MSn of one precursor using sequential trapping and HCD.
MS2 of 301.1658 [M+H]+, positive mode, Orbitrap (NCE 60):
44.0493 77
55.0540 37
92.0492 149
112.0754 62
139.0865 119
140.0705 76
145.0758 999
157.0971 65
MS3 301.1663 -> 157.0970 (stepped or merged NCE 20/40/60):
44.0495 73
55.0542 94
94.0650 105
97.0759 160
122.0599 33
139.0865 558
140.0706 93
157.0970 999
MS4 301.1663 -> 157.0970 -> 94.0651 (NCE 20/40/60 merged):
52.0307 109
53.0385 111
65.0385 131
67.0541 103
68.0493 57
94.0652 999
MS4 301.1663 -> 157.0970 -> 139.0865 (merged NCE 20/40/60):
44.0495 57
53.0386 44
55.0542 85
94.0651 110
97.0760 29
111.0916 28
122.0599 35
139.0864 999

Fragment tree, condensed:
C16H21N4O2+ -(C9H8N2)-> C7H13N2O2+ -(CH5NO2)-> C6H8N+
C16H21N4O2+ -(C9H8N2)-> C7H13N2O2+ -(H2O)-> C7H11N2O+
1. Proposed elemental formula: C16H20N4O2
2. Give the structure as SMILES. CC(NC(=O)C1CCN(C)C(=O)C1)c1nc2ccccc2[nH]1
3. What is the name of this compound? N-[(1S)-1-(1H-1,3-benzodiazol-2-yl)ethyl]-1-methyl-2-oxopiperidine-4-carboxamide
